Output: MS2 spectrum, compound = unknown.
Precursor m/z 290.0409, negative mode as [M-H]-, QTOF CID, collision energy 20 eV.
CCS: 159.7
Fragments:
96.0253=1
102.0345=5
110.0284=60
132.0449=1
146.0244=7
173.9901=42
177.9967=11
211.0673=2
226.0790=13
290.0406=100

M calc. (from [M-H]-): 290.0409 + 1.0073 = 291.0482 Da
Elemental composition C13H10FN3O2S (+1.4 ppm, RDBE 10), picked from 49 formulas within 10 ppm.
Can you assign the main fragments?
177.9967 C8H4NO2S-, loss of C5H5FN2
173.9901 C5H3FN2O2S-, loss of C8H6N
102.0345 C7H4N-, loss of C6H5FN2O2S
The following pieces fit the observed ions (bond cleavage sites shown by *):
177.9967 *S(=O)(=O)Cc1ccc(C#N)cc1
173.9901 *S(=O)(=O)Nc1ccncc1F
102.0345 *c1ccc(C#N)cc1
Annotation: N#Cc1ccc(CS(=O)(=O)Nc2ccncc2F)cc1, C13H10FN3O2S
